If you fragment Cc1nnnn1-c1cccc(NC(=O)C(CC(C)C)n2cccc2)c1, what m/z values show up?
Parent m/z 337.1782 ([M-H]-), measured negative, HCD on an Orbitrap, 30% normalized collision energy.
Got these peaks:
# DOMINANT (>30%)
66.0344, 145.0639, 146.0718, 172.0510, 309.1713, 337.1776
# INTERMEDIATE (5-30%)
105.0453, 158.0353, 242.1291, 268.1449
# MINOR (<5%)
41.9980, 104.0373
